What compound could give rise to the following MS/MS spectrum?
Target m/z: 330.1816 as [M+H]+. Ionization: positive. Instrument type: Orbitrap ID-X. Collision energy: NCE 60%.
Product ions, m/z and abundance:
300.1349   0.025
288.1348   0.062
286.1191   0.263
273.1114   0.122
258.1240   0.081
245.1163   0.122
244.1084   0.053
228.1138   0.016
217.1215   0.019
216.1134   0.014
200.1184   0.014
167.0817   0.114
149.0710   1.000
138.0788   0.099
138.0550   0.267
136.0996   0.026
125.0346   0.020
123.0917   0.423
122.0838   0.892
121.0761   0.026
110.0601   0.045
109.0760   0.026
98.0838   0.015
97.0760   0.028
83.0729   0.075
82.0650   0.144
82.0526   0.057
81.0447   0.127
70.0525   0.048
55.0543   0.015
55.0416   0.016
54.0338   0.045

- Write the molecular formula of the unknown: C18H23N3O3
- SMILES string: COc1ccc(NC(=O)c2cnc3n2CCCC3)cc1OC(C)C
